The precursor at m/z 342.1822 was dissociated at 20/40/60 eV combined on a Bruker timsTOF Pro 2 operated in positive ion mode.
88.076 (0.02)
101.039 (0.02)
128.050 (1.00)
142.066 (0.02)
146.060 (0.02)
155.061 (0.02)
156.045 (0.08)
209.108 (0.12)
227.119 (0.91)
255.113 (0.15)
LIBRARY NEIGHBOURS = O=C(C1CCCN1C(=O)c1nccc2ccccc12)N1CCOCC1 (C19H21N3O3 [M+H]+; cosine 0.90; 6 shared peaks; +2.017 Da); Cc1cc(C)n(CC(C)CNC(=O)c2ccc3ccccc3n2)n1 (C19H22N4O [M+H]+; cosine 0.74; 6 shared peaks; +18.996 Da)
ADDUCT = [M+H]+
NEUTRAL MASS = 341.1739
FORMULA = C19H23N3O3
PRECURSOR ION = C19H24N3O3+
FRAGMENTS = 255.113 C15H15N2O2+; 227.119 C14H15N2O+; 209.108 C14H13N2+; 156.045 C10H6NO+; 128.050 C9H6N+
NEUTRAL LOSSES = C4H9NO (morpholine) to 255.113
GROUPS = amide, benzene ring, pyridine, morpholine
SMILES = CC(C)C(NC(=O)c1nccc2ccccc12)C(=O)N1CCOCC1
NAME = N-[3-methyl-1-(morpholin-4-yl)-1-oxobutan-2-yl]isoquinoline-1-carboxamide
